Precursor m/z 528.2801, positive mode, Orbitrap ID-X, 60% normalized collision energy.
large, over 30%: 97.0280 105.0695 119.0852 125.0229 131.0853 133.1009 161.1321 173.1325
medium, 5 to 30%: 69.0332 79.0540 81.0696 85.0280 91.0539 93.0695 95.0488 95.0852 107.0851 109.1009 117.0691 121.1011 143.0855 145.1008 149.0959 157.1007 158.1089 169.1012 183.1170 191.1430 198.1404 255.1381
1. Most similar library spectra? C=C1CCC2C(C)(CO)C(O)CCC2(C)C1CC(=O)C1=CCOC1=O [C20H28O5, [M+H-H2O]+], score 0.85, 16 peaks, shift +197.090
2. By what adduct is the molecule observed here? [M+NH4]+
3. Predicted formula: C26H38O10
4. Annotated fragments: 173.1325 C13H17+; 133.1009 C10H13+; 131.0853 C10H11+; 125.0229 C6H5O3+; 97.0280 C5H5O2+
5. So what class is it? Terpene glycosides
6. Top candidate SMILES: C1(=C)CCC2C(C)(CO)C(OC3OC(CO)C(O)C(O)C3O)CCC2(C)C1C(=O)CC1=CCOC1=O
